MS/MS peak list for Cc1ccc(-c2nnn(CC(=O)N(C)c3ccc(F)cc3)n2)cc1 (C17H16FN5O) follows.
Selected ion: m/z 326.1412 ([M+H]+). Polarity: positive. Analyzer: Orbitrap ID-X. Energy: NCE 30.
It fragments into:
**STRONG (over 30%)** 109.044	138.071	166.066
**MEDIUM (5 to 30%)** 118.065	152.050	161.082
**WEAK (up to 5%)** 124.055	164.050	171.113	326.141
